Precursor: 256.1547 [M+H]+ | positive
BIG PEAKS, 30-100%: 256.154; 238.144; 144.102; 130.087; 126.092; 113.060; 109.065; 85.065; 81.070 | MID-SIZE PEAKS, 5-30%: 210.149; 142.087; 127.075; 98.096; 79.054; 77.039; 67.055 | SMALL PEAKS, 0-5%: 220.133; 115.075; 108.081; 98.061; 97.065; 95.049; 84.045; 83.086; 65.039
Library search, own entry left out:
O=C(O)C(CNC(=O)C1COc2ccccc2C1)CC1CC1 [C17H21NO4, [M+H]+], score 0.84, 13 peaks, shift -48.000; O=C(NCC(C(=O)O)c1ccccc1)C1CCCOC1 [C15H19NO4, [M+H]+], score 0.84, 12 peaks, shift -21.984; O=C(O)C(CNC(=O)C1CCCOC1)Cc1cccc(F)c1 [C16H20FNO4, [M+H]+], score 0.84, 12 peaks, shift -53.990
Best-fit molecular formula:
C13H21NO4
Peak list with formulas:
238.144 C13H20NO3+; 144.102 C7H14NO2+; 130.087 C6H12NO2+; 126.092 C7H12NO+; 113.060 C6H9O2+; 109.065 C7H9O+; 85.065 C5H9O+; 81.070 C6H9+
Name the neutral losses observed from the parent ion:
H2O (water) to 238.144
Please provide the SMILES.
O=C(O)C(CNC(=O)C1CCCOC1)CC1CC1
Identify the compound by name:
2-(cyclopropylmethyl)-3-[(oxan-3-yl)formamido]propanoic acid
Instrument:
Bruker timsTOF Pro 2
CE:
stepped 20/40/60 eV
Collision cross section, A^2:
159.0
